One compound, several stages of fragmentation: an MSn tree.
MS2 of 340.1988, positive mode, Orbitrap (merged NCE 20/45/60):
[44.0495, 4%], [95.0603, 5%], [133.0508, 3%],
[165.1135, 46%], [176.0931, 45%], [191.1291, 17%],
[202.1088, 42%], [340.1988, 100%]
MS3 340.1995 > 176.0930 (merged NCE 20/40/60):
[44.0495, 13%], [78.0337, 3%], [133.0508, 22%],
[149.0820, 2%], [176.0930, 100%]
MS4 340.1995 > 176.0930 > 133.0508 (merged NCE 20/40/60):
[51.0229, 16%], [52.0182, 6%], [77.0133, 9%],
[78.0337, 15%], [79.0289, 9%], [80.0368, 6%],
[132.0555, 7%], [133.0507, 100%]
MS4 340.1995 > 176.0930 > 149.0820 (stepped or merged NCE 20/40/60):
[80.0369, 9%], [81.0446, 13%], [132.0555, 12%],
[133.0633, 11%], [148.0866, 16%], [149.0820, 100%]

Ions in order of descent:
C16H22N9+ -(C8H12N4)-> C8H10N5+ -(C2H5N)-> C6H5N4+
C16H22N9+ -(C8H12N4)-> C8H10N5+ -(CHN)-> C7H9N4+
{"adduct": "[M+H]+", "formula": "C16H21N9", "smiles": "CN(C)c1cc(N2CCN(c3ncnc4c3cnn4C)CC2)ncn1"}
